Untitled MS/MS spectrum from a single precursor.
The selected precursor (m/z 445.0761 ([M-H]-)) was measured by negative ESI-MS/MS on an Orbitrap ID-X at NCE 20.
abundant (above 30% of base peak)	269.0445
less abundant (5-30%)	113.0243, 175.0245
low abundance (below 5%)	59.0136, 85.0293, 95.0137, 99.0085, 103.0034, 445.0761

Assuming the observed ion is [M-H]-, M is 445.0761 + 1.0073 = 446.0834 Da.
Against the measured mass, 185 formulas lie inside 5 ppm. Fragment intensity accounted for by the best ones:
C14H15FN6O10 0.0 ppm, 100%
C20H21F3O4S2 +0.1 ppm, 100%
C18H10N10O5 -0.4 ppm, 100%
C21H18O11 -3.4 ppm, 100%
Rather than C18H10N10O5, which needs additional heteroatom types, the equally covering C21H18O11 is selected (-3.4 ppm, RDBE 13).
Formulas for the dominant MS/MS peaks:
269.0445 C15H9O5-, loss of an anhydro-hexuronic acid (C6H8O6)
175.0245 C6H7O6-, loss of C15H10O5; glucuronate minus water
113.0243 C5H5O3-, loss of C16H12O8; hexuronic-acid or hexose ring fragment
85.0293 C4H5O2-, loss of C17H12O9
Pathway, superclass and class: Shikimates and Phenylpropanoids / Flavonoids
Predominant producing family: Lamiaceae
These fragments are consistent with Baicalin, C21H18O11 (O=C(O)C1OC(Oc2cc3oc(-c4ccccc4)cc(=O)c3c(O)c2O)C(O)C(O)C1O).
